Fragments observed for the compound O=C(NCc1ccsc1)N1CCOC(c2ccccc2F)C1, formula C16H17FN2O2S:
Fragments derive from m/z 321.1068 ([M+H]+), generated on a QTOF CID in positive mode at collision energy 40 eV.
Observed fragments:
<peaks>
  <p Mz="182.099" y="93" assignment="C10H13FNO+"/>
  <p Mz="164.088" y="57" assignment="C10H11FN+"/>
  <p Mz="138.072" y="47" assignment="C8H9FN+"/>
  <p Mz="137.064" y="31"/>
  <p Mz="123.061" y="25" assignment="C8H8F+"/>
  <p Mz="118.066" y="25"/>
  <p Mz="109.046" y="37" assignment="C7H6F+"/>
  <p Mz="97.011" y="100"/>
</peaks>
